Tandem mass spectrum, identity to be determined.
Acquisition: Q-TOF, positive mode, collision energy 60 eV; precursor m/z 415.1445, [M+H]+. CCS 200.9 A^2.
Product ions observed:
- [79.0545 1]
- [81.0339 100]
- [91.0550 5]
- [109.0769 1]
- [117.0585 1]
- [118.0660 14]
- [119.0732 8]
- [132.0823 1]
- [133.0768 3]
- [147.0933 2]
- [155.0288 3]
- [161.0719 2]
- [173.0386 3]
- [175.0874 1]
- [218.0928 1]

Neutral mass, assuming [M+H]+: 415.1445 - 1.0073 = 414.1372 Da.
Of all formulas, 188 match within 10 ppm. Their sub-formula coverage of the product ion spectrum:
C13H19F5N8S -0.3 ppm, 100%
C13H22N10O2S2 +0.9 ppm, 100%
C20H22N4O4S +2.5 ppm, 100%
Tied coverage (C20H22N4O4S / C13H19F5N8S). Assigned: C20H22N4O4S | +2.5 ppm | RDBE 12
Diagnostic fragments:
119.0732 C8H9N+, loss of C12H14N3O4S
118.0660 C8H8N+, loss of C12H15N3O4S
91.0550 C7H7+, loss of C13H16N4O4S; benzyl/tropylium
81.0339 C5H5O+, loss of C15H18N4O3S
Hence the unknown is O=S(=O)(c1c(C)nn(CC(=O)NCc2ccco2)c1C)N1CCc2ccccc21, corresponding to C20H22N4O4S.
